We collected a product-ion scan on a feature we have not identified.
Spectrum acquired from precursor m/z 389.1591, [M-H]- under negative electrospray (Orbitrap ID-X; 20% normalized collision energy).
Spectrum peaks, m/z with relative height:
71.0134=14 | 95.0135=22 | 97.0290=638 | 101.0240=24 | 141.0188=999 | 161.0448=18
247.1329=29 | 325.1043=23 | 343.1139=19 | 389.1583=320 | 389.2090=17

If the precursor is [M-H]-, then M = 389.1591 + 1.0073 = 390.1664 Da.
Candidate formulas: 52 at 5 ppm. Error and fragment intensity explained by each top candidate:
C19H25F3O5 +2.5 ppm, 99%
C17H27F5O2S +3.0 ppm, 100%
C21H26O7 -3.8 ppm, 98%
Coverage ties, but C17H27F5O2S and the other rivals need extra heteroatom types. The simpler C21H26O7 is right (-3.8 ppm; RDBE 9).
Assign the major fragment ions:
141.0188 C6H5O4-, loss of C15H20O3
97.0290 C5H5O2-, loss of C16H20O5
Assign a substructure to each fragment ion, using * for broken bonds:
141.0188 *OC(=O)C=CC=CC(=O)O
97.0290 *C=CC=CC(=O)O
The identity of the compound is CC1(C)CCCC2(C)C1C(OC(=O)C=CC=CC(=O)O)C=C1COC(=O)C12O, formula C21H26O7.
Metabolite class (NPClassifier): Terpenoids / Sesquiterpenoids
